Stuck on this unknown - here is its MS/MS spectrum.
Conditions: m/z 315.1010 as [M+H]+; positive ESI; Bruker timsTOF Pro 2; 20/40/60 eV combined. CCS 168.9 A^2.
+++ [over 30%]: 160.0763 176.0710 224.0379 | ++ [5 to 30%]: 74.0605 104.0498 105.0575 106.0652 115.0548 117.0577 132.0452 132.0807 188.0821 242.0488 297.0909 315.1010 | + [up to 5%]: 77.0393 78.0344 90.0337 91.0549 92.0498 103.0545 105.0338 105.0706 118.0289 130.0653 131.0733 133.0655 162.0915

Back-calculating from [M+H]+, 315.1010 - 1.0073 yields a neutral mass of 314.0937 Da.
Elemental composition C13H18N2O5S (+0.3 ppm, RDBE 6), picked from 64 formulas within 10 ppm.
Assign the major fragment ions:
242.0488 C10H12NO4S+, loss of C3H7NO
224.0379 C10H10NO3S+, loss of C3H9NO2
160.0763 C10H10NO+, loss of C3H9NO4S
132.0807 C9H10N+, loss of C4H9NO5S
132.0452 C8H6NO+, loss of C5H13NO4S
117.0577 C8H7N+, loss of C5H12NO5S
115.0548 C9H7+, loss of C4H12N2O5S
104.0498 C7H6N+, loss of C6H13NO5S
74.0605 C3H8NO+, loss of C10H11NO4S
Substructure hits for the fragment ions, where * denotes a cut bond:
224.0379 *S(=O)(=O)c1ccc(N2CCCC2=O)cc1
160.0763 *c1ccc(N2CCCC2=O)cc1
Compound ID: N-(1,3-dihydroxypropan-2-yl)-4-(2-oxopyrrolidin-1-yl)benzene-1-sulfonamide; molecular formula C13H18N2O5S; SMILES O=C1CCCN1c1ccc(S(=O)(=O)NC(CO)CO)cc1
